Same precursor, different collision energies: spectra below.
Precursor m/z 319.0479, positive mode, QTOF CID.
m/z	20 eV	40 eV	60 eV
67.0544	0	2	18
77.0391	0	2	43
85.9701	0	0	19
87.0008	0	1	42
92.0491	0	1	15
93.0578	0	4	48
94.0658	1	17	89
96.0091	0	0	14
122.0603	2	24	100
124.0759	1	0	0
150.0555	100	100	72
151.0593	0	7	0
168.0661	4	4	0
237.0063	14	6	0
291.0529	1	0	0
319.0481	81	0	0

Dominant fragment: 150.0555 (C8H8NO2+) at low energy, 122.0603 (C7H8NO+) at high energy.
What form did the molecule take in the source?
[M+H]+
Which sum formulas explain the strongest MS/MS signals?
237.0063 C6H4F3N4OS+; 150.0555 C8H8NO2+; 122.0603 C7H8NO+; 96.0091 C4H2NO2+; 92.0491 C6H6N+; 87.0008 C2H3N2S+
What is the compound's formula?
C11H9F3N4O2S
Elucidated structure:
n1nc(NC(=O)c2coc(CC3CC3)n2)sc1C(F)(F)F
